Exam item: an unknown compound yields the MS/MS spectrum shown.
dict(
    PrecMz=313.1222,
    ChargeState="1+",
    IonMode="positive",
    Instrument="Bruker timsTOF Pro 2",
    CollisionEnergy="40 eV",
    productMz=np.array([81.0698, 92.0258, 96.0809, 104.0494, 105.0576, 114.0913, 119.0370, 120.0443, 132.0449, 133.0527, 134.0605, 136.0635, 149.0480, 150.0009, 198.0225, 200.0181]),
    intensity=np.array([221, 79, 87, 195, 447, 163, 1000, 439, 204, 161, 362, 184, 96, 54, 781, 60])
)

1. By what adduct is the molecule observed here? [M+H]+
2. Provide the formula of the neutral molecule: C14H20N2O4S
3. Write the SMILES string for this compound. CS(=O)(=O)Nc1ccccc1C(=O)NC1CCC(O)CC1
